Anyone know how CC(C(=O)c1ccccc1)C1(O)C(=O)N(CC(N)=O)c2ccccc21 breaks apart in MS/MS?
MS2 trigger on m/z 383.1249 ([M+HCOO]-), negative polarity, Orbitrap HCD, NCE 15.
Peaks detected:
Large: 44.998; 203.045 [C10H7N2O3-]; 249.051
Medium: 41.998 [CNO-]; 221.056; 319.108 [C19H15N2O3-]
Small: 160.040 [C9H6NO2-]; 205.061 [C10H9N2O3-]
